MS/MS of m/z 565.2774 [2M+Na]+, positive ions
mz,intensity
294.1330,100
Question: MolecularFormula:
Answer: C14H17N5O
Question: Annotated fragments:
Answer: 294.1330 C14H17N5NaO+
Question: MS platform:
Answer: Bruker timsTOF Pro 2
Question: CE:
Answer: 20 eV
Question: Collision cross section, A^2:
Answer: 225.2
